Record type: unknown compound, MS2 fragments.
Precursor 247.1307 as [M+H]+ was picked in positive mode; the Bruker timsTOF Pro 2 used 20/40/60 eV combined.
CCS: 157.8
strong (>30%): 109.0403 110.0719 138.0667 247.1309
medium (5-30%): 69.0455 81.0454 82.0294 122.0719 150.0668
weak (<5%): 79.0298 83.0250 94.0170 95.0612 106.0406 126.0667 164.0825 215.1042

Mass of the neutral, [M+H]+ basis: 247.1307 - 1.0073 = 246.1234 Da
Formula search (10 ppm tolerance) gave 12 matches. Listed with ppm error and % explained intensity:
C11H14N6O +2.1 ppm, 100%
C8H15FN6O2 -2.6 ppm, 100%
C9H19N4O2P -4.6 ppm, 94%
C10H18N2O5 +7.5 ppm, 71%
C15H18O3 -8.8 ppm, 65%
Coverage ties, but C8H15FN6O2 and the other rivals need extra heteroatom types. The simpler C11H14N6O is right (+2.1 ppm; RDBE 8).
Interpreting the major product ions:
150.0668 C7H8N3O+, loss of C4H7N3
138.0667 C6H8N3O+, loss of C5H7N3
122.0719 C6H8N3+, loss of C5H7N3O
110.0719 C5H8N3+, loss of C6H7N3O
109.0403 C5H5N2O+, loss of C6H10N4
81.0454 C4H5N2+, loss of C7H10N4O
69.0455 C3H5N2+, loss of C8H10N4O
Parts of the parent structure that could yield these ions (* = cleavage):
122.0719 *CC(C*)c1n[nH]c(C)n1
109.0403 *c1nccc(OC)n1
81.0454 *c1ccnc(*)n1
Our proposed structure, COc1ccnc(N2CC(c3n[nH]c(C)n3)C2)n1, matches the formula C11H14N6O.
